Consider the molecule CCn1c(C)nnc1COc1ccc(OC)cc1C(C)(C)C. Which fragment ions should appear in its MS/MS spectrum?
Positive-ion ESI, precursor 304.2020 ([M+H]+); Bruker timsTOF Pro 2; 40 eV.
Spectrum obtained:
**high** 97.0639 [C6H9O+]; 124.0876 [C6H10N3+]; 125.0953
**mid** 248.1403 [C13H18N3O2+]; 274.1562 [C15H20N3O2+]
**low** 96.0560 [C4H6N3+]; 110.0722 [C5H8N3+]; 220.1093 [C11H14N3O2+]; 232.1088 [C12H14N3O2+]; 233.1159 [C12H15N3O2+]
CCS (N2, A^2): 179.4
